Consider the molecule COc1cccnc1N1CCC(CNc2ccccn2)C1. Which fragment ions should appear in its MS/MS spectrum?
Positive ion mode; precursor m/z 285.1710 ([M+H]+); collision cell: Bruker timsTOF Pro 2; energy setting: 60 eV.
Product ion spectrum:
Mz=78.035 rel=679 assignment=C5H4N+
Mz=80.050 rel=75 assignment=C5H6N+
Mz=95.037 rel=72
Mz=107.061 rel=438 assignment=C6H7N2+
Mz=118.065 rel=128 assignment=C8H8N+
Mz=119.061 rel=1000 assignment=C7H7N2+
Mz=121.040 rel=68 assignment=C6H5N2O+
Mz=122.047 rel=49 assignment=C6H6N2O+
Mz=131.061 rel=45 assignment=C8H7N2+
Mz=132.069 rel=50 assignment=C8H8N2+
Mz=133.076 rel=335 assignment=C8H9N2+
Mz=135.055 rel=62 assignment=C7H7N2O+
Mz=137.071 rel=141 assignment=C7H9N2O+
Mz=145.077 rel=44 assignment=C9H9N2+
Mz=147.056 rel=130 assignment=C8H7N2O+
Mz=147.092 rel=47 assignment=C9H11N2+
Mz=148.066 rel=59
Mz=160.076 rel=41 assignment=C10H10NO+
Mz=161.071 rel=103 assignment=C9H9N2O+
Mz=175.087 rel=70 assignment=C10H11N2O+
